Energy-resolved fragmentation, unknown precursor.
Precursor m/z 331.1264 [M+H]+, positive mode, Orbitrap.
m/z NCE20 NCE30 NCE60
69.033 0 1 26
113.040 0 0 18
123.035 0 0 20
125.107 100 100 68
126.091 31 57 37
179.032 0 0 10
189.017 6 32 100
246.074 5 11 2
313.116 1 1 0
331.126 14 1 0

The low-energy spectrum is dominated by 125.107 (C7H13N2+), the high-energy spectrum by 189.017 (C8H4F3O2+).
Q: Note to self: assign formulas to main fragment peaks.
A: 246.074 C11H11F3NO2+, 189.017 C8H4F3O2+, 126.091 C7H12NO+, 125.107 C7H13N2+, 69.033 C4H5O+
Q: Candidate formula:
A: C15H17F3N2O3
Q: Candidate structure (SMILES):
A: CC(CN1CCCC1=O)NC(=O)c1ccc(OC(F)(F)F)cc1
